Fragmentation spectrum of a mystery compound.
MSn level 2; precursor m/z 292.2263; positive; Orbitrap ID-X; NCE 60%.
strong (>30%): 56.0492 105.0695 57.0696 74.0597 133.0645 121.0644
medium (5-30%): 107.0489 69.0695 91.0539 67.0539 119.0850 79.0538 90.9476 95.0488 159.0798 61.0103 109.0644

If [M+H]+ is correct, the neutral compound is 292.2263 - 1.0073 = 291.2190 Da.
5 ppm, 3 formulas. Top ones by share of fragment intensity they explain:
C13H30ClN5 +0.2 ppm, 44%
C11H26FN7O +2.5 ppm, 52%
C18H29NO2 -2.8 ppm, 95%
The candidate C18H29NO2 wins on explained fragment intensity; error -2.8 ppm, RDBE 5.
Main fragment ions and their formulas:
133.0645 C9H9O+, loss of C9H21NO
121.0644 C8H9O+, loss of C10H21NO
107.0489 C7H7O+, loss of C11H23NO
105.0695 C8H9+, loss of C10H21NO2
74.0597 C3H8NO+, loss of C15H22O
57.0696 C4H9+, loss of C14H21NO2; butyl cation
56.0492 C3H6N+, loss of C15H24O2
How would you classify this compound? Phenol ethers
It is penbutolol, C18H29NO2; SMILES string CC(C)(C)NCC(O)COc1ccccc1C1CCCC1.
